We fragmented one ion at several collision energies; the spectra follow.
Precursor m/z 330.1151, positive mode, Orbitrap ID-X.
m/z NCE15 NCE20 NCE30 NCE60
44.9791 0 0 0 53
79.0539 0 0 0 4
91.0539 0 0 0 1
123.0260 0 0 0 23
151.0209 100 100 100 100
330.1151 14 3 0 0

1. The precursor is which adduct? [M+H]+
2. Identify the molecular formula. C18H19NO3S
3. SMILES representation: c12cc(NC(=O)c3ccccc3SC)ccc1OC(C)(CC)O2
4. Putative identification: N-(2-ethyl-2-methyl-1,3-benzodioxol-5-yl)-2-(methylsulfanyl)benzamide
